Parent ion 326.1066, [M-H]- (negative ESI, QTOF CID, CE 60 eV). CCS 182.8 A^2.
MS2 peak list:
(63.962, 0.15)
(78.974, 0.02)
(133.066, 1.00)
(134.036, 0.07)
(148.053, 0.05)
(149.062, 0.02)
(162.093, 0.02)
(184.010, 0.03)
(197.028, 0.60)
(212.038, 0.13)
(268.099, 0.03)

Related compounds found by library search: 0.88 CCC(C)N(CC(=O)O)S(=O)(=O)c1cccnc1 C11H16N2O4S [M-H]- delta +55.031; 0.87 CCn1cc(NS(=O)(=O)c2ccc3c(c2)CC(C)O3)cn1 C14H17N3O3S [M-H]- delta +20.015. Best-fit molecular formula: C15H21NO5S. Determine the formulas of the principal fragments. 197.028 C9H9O3S-, 133.066 C9H9O-, 63.962 O2S-. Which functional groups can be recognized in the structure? carboxylic acid; sulfonamide; benzene ring. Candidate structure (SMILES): CCC(C)N(CC(=O)O)S(=O)(=O)c1ccc2c(c1)CC(C)O2. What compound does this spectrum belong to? 2-[N-(butan-2-yl)-2-methyl-2,3-dihydro-1-benzofuran-5-sulfonamido]acetic acid.
